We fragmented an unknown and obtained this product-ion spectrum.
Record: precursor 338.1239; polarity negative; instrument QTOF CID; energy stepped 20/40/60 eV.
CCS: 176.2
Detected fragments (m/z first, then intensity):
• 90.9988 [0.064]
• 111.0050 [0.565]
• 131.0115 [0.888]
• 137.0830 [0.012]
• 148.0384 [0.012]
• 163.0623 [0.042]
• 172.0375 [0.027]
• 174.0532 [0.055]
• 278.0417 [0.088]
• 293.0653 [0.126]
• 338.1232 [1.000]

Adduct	[M-H]-
Precursor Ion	C15H15F3N5O-
Neutral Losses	C2H7N (dimethylamine or ethylamine) to 293.0653
Formula	C15H16F3N5O
Rdbe	9
Smiles	CN(Cc1cc(F)c(F)c(F)c1)C(=O)Nc1cncnc1N(C)C
